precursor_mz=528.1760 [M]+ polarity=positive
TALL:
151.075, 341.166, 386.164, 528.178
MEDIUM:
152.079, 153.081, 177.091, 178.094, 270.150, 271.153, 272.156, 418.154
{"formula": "C29H26N3O7+", "fragments": "341.166 C23H21N2O+", "groups": "carboxylic acid, imide, aniline nitrogen, benzene ring", "smiles": "CN(C)c1ccc2c(-c3ccc(C(=O)ON4C(=O)CCC4=O)cc3C(=O)O)c3ccc(=[N+](C)C)cc-3oc2c1", "instrument": "Orbitrap ID-X", "collision_energy": "stepped or merged NCE 20/45/60"}
